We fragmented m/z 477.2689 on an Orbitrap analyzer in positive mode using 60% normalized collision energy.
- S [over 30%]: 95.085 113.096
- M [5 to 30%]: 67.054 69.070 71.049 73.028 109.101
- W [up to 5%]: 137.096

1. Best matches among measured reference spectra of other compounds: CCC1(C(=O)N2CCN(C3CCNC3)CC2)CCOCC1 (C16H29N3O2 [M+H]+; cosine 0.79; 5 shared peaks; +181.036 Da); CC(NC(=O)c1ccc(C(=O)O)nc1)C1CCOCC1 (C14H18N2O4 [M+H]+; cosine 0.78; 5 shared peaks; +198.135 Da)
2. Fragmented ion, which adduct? [M+H-H2O]+
3. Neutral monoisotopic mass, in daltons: 494.2727
4. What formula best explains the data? C23H42O11
5. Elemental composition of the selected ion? C23H41O10+
6. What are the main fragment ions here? 113.096 C7H13O+; 109.101 C8H13+; 95.085 C7H11+
7. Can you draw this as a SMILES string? CCC(C)C(CC(O)CC(=O)OC(CC(O)CC(=O)O)C(C)CC)OC1OC(CO)C(O)C1O
